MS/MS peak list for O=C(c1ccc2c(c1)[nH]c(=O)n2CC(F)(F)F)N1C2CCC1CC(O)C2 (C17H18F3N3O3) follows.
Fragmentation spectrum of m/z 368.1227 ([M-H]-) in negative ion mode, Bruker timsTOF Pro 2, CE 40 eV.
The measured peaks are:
m/z 127.030 ... 3 C8H3N2-, 155.026 ... 4 C9H3N2O-, 270.124 ... 11 C15H16N3O2-, 300.115 ... 100 C16H15FN3O2-, 328.110 ... 8 C17H15FN3O3-, 348.115 ... 64 C17H16F2N3O3-
CCS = 191.5
